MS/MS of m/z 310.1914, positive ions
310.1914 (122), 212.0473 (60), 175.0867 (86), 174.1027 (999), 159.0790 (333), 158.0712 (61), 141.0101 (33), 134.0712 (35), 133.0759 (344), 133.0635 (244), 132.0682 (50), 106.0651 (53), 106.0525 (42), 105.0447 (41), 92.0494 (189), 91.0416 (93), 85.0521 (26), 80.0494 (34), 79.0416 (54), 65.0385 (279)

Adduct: [M+H]+
Formula: C19H23N3O
Precursor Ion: C19H24N3O+
Fragments: 174.1027 C10H12N3+, 159.0790 C9H9N3+, 158.0712 C9H8N3+, 106.0651 C7H8N+, 65.0385 C5H5+
Name: 2-bicyclo[2.2.1]hept-2-yl-N-(2,3-dimethylquinoxalin-6-yl)acetamide
Smiles: Cc1nc2ccc(NC(=O)CC3CC4CCC3C4)cc2nc1C
Instrument: Orbitrap ID-X, MSn scans merged into one pseudo-MS2
Collision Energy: NCE 20/40/45/60 merged
